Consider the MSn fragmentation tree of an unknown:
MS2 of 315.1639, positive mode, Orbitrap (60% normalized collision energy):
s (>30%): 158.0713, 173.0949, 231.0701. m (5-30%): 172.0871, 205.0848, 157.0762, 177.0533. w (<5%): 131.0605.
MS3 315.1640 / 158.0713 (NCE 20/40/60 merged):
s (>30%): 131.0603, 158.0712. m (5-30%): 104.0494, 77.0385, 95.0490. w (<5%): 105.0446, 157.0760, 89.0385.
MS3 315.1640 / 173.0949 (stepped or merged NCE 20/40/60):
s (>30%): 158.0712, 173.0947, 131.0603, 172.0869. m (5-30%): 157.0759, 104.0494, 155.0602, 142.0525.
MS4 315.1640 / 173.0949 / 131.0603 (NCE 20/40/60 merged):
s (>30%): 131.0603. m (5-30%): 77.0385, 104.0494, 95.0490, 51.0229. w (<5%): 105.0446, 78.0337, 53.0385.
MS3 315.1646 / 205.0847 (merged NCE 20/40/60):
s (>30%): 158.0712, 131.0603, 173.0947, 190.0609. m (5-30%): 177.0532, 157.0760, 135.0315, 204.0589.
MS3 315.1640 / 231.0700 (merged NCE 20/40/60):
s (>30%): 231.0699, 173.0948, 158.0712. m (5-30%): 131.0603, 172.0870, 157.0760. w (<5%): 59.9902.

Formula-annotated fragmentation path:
C17H23N4S+, minus C6H12 gives C11H11N4S+
1. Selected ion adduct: [M+H]+
2. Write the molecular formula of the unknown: C17H22N4S
3. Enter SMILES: CCCCCCSc1nnc2c(n1)[nH]c1ccc(CC)cc12
4. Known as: 8-ethyl-3-(hexylsulfanyl)-5H-[1,2,4]triazino[5,6-b]indole
